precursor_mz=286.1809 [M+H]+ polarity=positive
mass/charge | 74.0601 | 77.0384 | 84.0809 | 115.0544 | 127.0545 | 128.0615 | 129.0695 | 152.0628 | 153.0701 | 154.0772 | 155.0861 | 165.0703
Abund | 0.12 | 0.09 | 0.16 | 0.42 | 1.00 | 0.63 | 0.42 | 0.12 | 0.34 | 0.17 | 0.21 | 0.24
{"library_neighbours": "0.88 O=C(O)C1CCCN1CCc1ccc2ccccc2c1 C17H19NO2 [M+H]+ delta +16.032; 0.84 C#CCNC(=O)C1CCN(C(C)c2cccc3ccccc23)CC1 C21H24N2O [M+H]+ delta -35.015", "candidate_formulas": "C9H25FN5O2P (+2.2 ppm), C18H23NO2 (+2.6 ppm), C12H25F2NO4 (-5.4 ppm), C13H23F4NO (+7.2 ppm), C11H20FN7O (+8.0 ppm); 13 CHNOPSFCl formulas within 10 ppm", "formula": "C18H23NO2", "smiles": "OC(CNC1CCCC1)COc1cccc2ccccc12", "name": "1-(cyclopentylamino)-3-(naphthalen-1-yloxy)propan-2-ol", "instrument": "Bruker timsTOF Pro 2", "collision_energy": "60 eV", "ccs": "168.4"}
